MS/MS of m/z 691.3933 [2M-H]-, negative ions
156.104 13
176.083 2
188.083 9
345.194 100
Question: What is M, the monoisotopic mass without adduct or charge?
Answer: 346.2005
Question: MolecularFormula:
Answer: C18H26N4O3
Question: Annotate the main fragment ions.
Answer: 345.194 C18H25N4O3-; 188.083 C10H10N3O-; 156.104 C8H14NO2-
Question: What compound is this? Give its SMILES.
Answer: CCC1CC(C(=O)NCc2c(C)nc3c(c2C)c(=O)[nH]n3C)CCO1
Question: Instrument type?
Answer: Bruker timsTOF Pro 2
Question: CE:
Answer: 20/40/60 eV combined
Question: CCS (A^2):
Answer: 263.4
